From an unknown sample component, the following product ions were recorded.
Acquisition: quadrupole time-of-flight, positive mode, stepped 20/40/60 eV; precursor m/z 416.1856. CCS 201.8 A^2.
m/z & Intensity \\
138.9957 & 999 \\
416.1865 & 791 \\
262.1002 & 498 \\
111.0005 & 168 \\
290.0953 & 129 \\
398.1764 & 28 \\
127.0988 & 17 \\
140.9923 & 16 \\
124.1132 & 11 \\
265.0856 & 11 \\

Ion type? [M+H]+. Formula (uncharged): C21H26ClN5O2. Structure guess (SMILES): CCn1cnnc1CNC(=O)C1CC2CCCCC2N1C(=O)c1cccc(Cl)c1.
